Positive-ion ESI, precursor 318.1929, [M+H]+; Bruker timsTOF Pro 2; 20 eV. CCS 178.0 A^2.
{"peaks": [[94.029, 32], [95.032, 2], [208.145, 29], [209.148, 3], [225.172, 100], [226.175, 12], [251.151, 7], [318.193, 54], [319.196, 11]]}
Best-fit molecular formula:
C16H23N5O2
Elucidated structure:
Cn1nc(CC2CCCCC2NC(=O)c2cc[nH]c2)n(C)c1=O
